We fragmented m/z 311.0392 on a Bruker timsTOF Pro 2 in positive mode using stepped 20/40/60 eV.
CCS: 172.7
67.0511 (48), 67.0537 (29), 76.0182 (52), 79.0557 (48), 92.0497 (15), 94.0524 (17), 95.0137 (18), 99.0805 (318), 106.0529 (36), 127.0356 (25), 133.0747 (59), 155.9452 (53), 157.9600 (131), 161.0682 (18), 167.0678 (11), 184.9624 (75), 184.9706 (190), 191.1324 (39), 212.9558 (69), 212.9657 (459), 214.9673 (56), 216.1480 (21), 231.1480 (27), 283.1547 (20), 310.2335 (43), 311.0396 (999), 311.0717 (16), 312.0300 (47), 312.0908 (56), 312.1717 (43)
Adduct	[M+H-CH3OH]+
Formula	C14H19BrN2O3
Fragments	212.9657 C7H6BrN2O+, 184.9706 C6H6BrN2+, 157.9600 C5H5BrN+, 133.0747 C8H9N2+, 99.0805 C6H11O+
Smiles	COCC(=O)N(CC1CCOCC1)c1ccc(Br)cn1
